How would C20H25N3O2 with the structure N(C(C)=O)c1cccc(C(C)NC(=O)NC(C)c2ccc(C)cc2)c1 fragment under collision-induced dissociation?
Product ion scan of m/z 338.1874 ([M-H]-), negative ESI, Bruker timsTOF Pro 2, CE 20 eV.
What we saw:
**Dominant** 203.083	338.189
**Intermediate** 160.077	177.103	220.109	296.178
**Minor** 135.092	178.099
